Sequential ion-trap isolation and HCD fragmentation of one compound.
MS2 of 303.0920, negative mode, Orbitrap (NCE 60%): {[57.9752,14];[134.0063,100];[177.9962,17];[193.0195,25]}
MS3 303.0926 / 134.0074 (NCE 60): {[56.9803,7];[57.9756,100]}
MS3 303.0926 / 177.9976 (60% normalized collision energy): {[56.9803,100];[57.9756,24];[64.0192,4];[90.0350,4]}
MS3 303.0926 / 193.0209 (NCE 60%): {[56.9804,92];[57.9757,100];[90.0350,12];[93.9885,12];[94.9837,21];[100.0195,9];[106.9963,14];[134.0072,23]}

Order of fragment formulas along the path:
C14H15N4O2S-, minus C7H11N3O2 gives C7H4NS-
C14H15N4O2S-, minus C6H11N3 gives C8H4NO2S-
C14H15N4O2S-, minus C5H8N3 gives C9H7NO2S-
adduct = [M-H]-
formula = C14H16N4O2S
smiles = COC(=O)c1cc2cc(CNCCn3ccnc3)sc2[nH]1
